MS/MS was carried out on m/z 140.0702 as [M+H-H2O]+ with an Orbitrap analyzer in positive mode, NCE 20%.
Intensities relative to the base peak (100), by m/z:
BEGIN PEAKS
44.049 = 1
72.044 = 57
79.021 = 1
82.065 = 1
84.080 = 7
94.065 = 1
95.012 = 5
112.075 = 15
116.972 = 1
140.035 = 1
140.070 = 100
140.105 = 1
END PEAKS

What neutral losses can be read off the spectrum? CO (carbon monoxide) to 112.075
What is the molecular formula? C7H11NO3
What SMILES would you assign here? CN(C)C(=O)C1CC1C(=O)O
